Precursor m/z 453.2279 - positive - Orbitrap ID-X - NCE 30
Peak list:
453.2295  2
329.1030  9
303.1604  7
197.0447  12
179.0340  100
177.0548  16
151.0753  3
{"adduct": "[M+H]+", "precursor_ion": "C27H33O6+", "fragments": "329.1030 C18H17O6+; 303.1604 C18H23O4+; 179.0340 C9H7O4+; 177.0548 C10H9O3+; 151.0753 C9H11O2+", "formula": "C27H32O6", "rdbe": "12", "class": "Phenylpropanoids and polyketides > Flavonoids > Flavans", "groups": "ketone, phenol, methoxy, benzene ring, prenyl", "smiles": "C=C(C)C(CC=C(C)C)Cc1c(O)cc(OC)c2c1OC(c1ccc(O)cc1OC)CC2=O", "name": "(2S)-2'-methoxykurarinone", "main_family": "Fabaceae"}
